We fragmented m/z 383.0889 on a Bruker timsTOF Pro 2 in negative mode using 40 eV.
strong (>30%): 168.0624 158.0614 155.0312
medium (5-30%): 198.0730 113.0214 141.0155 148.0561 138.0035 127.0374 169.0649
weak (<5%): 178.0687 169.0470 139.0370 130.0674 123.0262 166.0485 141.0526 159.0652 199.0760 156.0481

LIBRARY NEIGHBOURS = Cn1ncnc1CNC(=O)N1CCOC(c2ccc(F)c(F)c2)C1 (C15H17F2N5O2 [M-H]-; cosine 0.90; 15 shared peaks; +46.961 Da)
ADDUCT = [M+HCOO]-
FORMULA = C16H16F2N2O2S
FRAGMENTS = 169.0470 C9H7F2O-; 168.0624 C9H8F2N-; 158.0614 C10H8NO-; 155.0312 C8H5F2O-; 148.0561 C9H7FN-; 141.0155 C7H3F2O-; 127.0374 C7H5F2-; 113.0214 C6H3F2-
SMILES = O=C(NCc1ccsc1)N1CCOC(c2ccc(F)c(F)c2)C1
